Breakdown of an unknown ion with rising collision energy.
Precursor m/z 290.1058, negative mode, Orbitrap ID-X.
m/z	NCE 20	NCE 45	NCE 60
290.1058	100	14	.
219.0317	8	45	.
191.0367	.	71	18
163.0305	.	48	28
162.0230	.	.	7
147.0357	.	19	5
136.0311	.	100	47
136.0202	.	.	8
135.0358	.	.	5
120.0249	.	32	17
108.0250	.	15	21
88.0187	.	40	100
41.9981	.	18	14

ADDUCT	[M-H]-
FORMULA	C13H14FN5O2
NAME	6-fluoro-N-[2-oxo-2-(pyrrolidin-1-yl)ethyl]-1H-1,2,3-benzotriazole-4-carboxamide
SMILES	O=C(NCC(=O)N1CCCC1)c1cc(F)cc2n[nH]nc12
